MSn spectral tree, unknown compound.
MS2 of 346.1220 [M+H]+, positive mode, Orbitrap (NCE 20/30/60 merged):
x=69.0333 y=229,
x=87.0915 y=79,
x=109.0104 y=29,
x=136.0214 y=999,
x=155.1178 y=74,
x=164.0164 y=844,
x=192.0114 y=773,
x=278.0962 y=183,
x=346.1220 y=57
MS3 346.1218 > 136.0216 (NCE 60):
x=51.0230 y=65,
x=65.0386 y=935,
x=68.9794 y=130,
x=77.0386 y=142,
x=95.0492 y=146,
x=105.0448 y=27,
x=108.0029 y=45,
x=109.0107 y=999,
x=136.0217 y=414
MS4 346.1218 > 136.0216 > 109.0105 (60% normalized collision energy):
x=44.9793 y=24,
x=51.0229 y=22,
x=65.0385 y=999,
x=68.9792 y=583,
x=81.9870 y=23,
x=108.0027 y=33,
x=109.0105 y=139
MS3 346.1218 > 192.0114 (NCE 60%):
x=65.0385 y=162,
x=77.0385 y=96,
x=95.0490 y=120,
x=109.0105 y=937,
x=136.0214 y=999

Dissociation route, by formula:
C17H20N3O3S+ -(C10H14N2O3)-> C7H6NS+ -(CHN)-> C6H5S+
C17H20N3O3S+ -(C8H14N2O)-> C9H6NO2S+
- Predicted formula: C17H19N3O3S
- Elucidated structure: C1CC1C(=O)N1CCN(C(=O)Cn2c(=O)sc3ccccc32)CC1
